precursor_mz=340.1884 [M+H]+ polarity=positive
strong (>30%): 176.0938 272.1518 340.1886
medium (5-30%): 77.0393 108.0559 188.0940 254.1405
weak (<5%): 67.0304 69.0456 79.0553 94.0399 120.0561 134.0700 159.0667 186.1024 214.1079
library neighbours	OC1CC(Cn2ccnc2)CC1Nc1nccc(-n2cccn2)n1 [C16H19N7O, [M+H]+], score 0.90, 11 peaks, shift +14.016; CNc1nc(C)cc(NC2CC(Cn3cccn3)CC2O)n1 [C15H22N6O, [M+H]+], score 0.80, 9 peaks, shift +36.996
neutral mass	339.1808
candidate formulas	C15H30ClNO5 (-0.4 ppm), C17H21N7O (+1.1 ppm), C13H29N3O5S (-4.9 ppm), C11H26ClN7O3 (+7.5 ppm); 33 CHNOPSFCl formulas within 10 ppm
formula	C17H21N7O
fragments	272.1518 C14H18N5O+, 254.1405 C14H16N5+, 176.0938 C8H10N5+
groups	alcohol, imidazole, pyrazole, pyrimidine
smiles	Cc1cc(-n2cccn2)nc(NC2CC(Cn3ccnc3)CC2O)n1
instrument	Bruker timsTOF Pro 2
collision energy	20/40/60 eV combined
ccs	176.9
